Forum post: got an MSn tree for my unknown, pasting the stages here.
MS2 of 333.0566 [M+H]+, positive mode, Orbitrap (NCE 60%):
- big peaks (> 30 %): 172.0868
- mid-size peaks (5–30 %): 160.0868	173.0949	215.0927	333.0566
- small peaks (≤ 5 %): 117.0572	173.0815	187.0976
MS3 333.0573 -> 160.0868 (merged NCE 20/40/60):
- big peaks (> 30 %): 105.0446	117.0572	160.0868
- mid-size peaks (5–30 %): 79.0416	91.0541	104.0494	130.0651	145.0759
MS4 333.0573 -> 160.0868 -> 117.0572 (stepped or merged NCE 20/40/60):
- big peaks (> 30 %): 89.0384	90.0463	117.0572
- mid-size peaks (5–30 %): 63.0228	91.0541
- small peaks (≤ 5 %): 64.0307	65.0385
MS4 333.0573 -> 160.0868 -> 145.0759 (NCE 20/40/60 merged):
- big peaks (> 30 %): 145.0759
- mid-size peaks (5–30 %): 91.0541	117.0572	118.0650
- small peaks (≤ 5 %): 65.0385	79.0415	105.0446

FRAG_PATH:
C15H14ClN4OS+ -(C6H4ClNOS)-> C9H10N3+ -(CH3N2)-> C8H7N+
C15H14ClN4OS+ -(C6H4ClNOS)-> C9H10N3+ -(HN)-> C9H9N2+
Formula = C15H13ClN4OS
Smiles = Cn1nc(-c2ccncc2)cc1CNC(=O)c1ccc(Cl)s1
